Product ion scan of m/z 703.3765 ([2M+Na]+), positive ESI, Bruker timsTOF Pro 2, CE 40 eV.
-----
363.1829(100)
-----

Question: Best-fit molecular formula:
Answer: C16H28N4O2S
